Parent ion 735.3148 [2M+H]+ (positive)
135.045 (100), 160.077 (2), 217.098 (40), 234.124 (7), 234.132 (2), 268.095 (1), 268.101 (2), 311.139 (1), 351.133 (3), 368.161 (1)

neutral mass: 367.1532
formula: C20H21N3O4
fragments: 351.133 C20H19N2O4+; 234.124 C12H16N3O2+; 217.098 C12H13N2O2+; 135.045 C8H7O2+
smiles: Cc1ccc(O)c(C(=O)NCc2ccc(C(=O)N3CCNC(=O)C3)cc2)c1
instrument: Bruker timsTOF Pro 2
collision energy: 60 eV
ccs: 247.0
